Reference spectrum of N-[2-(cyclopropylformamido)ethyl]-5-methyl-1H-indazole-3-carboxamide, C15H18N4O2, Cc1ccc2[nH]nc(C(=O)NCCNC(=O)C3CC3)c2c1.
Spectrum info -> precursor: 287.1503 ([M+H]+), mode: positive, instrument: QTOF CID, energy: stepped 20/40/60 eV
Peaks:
-----
  104.0506  18
  112.0767  69
  158.0725  42
  159.0569  92
  201.1146  87
  202.0997  100
  219.1248  25
  287.1505  22
-----
Collision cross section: 169.9
